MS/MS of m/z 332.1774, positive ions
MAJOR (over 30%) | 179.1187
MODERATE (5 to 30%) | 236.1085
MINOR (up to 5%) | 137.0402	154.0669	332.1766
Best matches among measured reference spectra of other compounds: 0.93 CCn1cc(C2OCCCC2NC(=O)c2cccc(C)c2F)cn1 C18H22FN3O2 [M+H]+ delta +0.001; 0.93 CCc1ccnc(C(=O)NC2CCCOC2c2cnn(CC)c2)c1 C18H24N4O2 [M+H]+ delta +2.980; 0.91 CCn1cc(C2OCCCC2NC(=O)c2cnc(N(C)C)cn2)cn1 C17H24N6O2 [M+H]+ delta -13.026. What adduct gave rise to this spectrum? [M+H]+. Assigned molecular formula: C18H22FN3O2. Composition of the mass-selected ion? C18H23FN3O2+. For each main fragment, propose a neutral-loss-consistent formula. 236.1085 C13H15FNO2+. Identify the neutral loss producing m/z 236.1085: C5H8N2. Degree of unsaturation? 9. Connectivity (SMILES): CCn1cc(C2OCCCC2NC(=O)c2cc(C)ccc2F)cn1. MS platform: Bruker timsTOF Pro 2. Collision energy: 20 eV. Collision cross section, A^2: 180.3.
